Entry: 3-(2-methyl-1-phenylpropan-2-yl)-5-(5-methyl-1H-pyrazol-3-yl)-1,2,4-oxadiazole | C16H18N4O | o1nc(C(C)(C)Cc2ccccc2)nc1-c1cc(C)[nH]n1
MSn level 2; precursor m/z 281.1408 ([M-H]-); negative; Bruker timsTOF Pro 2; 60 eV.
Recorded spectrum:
mz,intensity
189.0784,33
175.0633,2
122.0361,44
106.0408,100
81.0475,7
78.0350,7
67.0305,2
65.0149,34
